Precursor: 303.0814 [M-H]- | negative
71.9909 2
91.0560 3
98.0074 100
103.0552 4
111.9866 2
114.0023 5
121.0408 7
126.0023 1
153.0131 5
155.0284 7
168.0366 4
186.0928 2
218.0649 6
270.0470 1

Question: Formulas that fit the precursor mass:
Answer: C10H19F3N2OS2 (-1.4 ppm), C15H16N2O3S (+1.7 ppm), C12H14F2N2O5 (+5.3 ppm), C15H13FN2O4 (+9.0 ppm); 59 CHNOPSFCl formulas within 10 ppm
Question: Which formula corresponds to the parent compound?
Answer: C15H16N2O3S
Question: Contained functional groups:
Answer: carboxylic acid; amide; benzene ring
Question: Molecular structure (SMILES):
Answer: O=C(c1csnc1C)N(C)C(Cc1ccccc1)C(=O)O
Question: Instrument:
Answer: Bruker timsTOF Pro 2
Question: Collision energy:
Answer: 40 eV
Question: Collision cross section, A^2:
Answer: 167.4
